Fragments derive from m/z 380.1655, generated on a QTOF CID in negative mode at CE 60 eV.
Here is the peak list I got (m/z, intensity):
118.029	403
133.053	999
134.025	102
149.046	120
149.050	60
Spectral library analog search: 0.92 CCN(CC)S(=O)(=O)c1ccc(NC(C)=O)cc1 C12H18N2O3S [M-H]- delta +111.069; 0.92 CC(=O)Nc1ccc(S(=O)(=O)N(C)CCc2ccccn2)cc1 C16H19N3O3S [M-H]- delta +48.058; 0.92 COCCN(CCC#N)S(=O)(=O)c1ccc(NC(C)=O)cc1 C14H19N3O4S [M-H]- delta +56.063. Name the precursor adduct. [M-H]-. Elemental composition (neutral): C18H27N3O4S. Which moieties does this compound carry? amide; sulfonamide; benzene ring. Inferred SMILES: C1CCCCCC1NC(=O)CN(C)S(=O)(=O)c1ccc(NC(C)=O)cc1. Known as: N-cycloheptyl-2-(N-methyl-4-acetamidobenzenesulfonamido)acetamide.
